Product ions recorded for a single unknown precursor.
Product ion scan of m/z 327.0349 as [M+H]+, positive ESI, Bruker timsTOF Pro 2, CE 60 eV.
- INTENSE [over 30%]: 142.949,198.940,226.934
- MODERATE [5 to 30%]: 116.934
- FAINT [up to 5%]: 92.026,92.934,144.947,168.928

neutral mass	326.0266
formula	C13H15BrN2O3
smiles	NC1CCCN(C(=O)c2cc(Br)c3c(c2)OCO3)C1
